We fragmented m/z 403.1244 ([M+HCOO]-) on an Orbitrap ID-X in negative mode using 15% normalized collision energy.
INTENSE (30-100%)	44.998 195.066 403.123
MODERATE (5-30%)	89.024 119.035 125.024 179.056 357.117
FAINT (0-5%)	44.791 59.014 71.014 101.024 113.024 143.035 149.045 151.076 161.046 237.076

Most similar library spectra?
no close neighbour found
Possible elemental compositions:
C16H22O9 (-0.5 ppm), C13H14F4N8 (-4.4 ppm), C11H21F6N2O2P (+4.8 ppm); 47 CHNOPSFCl formulas within 5 ppm
Write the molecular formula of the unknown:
C16H22O9
What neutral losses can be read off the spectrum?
CH2O2 (formic acid from the adduct) to 357.117
Class-specific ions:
113.024 = hexuronic-acid or hexose ring fragment
What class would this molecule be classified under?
Organic oxygen compounds > Organooxygen compounds > Carbohydrates and carbohydrate conjugates
Elucidated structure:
C=CC1C(OC2OC(CO)C(O)C(O)C2O)OC=C2C(=O)OCCC21
What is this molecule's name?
Sweroside
Biological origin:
Swertia japonica, Lonicera japonica, Gentiana lutea, Swertia punicea, among others
